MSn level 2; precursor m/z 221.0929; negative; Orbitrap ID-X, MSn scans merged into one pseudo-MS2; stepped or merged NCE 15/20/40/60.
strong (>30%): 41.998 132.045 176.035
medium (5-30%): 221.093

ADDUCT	[M-H]-
NEUTRAL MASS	222.1004
FORMULA	C11H14N2O3
PRECURSOR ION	C11H13N2O3-
NEUTRAL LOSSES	C2H7N (dimethylamine or ethylamine) to 176.035
SMILES	Cc1ccc(NC(=O)N(C)C)c(C(=O)O)c1
